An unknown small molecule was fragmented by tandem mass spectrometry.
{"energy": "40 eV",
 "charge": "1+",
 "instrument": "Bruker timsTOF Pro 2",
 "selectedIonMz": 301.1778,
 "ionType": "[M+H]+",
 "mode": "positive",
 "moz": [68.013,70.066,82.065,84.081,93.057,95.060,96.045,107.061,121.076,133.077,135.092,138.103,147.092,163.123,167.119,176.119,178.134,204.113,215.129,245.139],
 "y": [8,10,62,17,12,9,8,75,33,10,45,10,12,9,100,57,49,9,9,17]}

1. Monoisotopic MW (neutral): 300.1699
2. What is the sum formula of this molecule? C15H20N6O
3. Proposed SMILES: CCn1cc(C(=O)N2CCN(c3ccncc3)CC2C)nn1
